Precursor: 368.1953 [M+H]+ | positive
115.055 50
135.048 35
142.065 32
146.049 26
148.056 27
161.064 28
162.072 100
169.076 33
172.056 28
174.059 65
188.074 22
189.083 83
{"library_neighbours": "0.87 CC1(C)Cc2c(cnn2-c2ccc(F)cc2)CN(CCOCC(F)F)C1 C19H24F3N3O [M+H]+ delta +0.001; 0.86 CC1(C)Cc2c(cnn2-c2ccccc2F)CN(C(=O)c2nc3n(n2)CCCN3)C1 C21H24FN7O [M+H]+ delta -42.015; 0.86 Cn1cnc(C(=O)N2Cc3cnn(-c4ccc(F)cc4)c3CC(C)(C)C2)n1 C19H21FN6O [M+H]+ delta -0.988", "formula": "C19H24F3N3O", "rdbe": "8", "groups": "tertiary amine, benzene ring, pyrazole, aryl fluoride", "smiles": "CC1(C)Cc2c(cnn2-c2ccccc2F)CN(CCOCC(F)F)C1", "instrument": "Bruker timsTOF Pro 2", "collision_energy": "60 eV", "ccs": "181.6"}
